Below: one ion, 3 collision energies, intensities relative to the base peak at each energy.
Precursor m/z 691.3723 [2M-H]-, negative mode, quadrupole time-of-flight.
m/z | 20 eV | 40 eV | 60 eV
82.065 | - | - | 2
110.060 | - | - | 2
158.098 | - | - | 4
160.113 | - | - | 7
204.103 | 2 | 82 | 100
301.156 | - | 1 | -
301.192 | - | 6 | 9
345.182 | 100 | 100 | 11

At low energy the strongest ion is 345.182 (C19H25N2O4-), but at high energy 204.103 (C12H14NO2-) outgrows it.
Major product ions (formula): 345.182 C19H25N2O4-; 204.103 C12H14NO2-. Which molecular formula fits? C19H26N2O4. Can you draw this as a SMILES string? O=C(O)c1ccccc1C1CCN(C(=O)NCCC2CCOC2)CC1.
